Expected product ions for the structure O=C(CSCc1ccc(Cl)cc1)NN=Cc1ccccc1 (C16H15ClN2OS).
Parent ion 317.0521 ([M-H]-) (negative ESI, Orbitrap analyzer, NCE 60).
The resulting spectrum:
	mz = 119.061; rel_int = 1.00; id = C7H7N2-
	mz = 117.046; rel_int = 0.11; id = C7H5N2-
	mz = 91.055; rel_int = 0.44; id = C7H7-
	mz = 89.040; rel_int = 0.02; id = C7H5-
